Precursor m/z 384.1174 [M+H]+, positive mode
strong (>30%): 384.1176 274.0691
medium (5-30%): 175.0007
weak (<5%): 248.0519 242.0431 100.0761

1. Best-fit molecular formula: C17H16F3N3O4
2. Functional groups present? amide; phenol; methoxy; benzene ring; pyrrolidine; aryl fluoride
3. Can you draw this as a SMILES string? COC1CC(c2nc(C3CC3)no2)N(C(=O)c2cc(F)c(F)c(O)c2F)C1
4. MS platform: Bruker timsTOF Pro 2
5. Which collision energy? 20 eV
6. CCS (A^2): 184.8
